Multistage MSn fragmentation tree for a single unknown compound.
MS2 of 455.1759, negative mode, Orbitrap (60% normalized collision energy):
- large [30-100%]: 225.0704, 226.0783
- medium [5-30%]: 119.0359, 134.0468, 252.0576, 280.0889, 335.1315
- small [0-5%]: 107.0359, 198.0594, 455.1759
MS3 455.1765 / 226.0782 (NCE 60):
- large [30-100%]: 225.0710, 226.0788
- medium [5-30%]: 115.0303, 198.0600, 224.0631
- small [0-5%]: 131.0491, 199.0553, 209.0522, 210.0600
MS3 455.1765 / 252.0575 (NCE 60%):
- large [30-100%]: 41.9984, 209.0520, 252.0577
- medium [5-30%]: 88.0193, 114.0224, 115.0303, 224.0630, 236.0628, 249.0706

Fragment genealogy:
C24H20FN8O-, minus C11H11N5O gives C13H9FN3-
C24H20FN8O-, minus C10H13N5 gives C14H7FN3O-
Which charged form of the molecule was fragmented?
[M-H]-
Top-ranked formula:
C24H21FN8O
Best-matching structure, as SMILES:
c1nnc2ccc(N3CCC(C(=O)Nc4ccc5nc(-c6cccc(F)c6)[nH]c5c4)CC3)nn12
